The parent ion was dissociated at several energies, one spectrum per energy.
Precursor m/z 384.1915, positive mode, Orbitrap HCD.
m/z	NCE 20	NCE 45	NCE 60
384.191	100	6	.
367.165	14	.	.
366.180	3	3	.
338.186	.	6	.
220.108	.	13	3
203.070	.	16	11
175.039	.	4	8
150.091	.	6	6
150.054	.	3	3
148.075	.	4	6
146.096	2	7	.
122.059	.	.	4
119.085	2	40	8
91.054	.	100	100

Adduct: [M+NH4]+. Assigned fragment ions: 367.165 C21H23N2O4+; 203.070 C12H11O3+; 119.085 C9H11+; 91.054 C7H7+. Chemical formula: C21H22N2O4. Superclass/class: Benzenoids > Benzene and substituted derivatives > Anilides. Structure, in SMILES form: CCOc1ccc2oc(C)c(C(=O)Nc3ccc(N(C)C(C)=O)cc3)c2c1. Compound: 5-ETHOXY-2-METHYL-N-[4-(N-METHYLACETAMIDO)PHENYL]-1-BENZOFURAN-3-CARBOXAMIDE.
